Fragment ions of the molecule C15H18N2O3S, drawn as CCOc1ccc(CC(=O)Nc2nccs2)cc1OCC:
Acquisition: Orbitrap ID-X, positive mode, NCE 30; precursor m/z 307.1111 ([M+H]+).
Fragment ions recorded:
peaks:
  - [101.0167, 1.00, "C3H5N2S+"]
  - [151.0753, 0.06, "C9H11O2+"]
  - [179.1068, 0.13, "C11H15O2+"]
  - [307.1113, 0.03, "C15H19N2O3S+"]
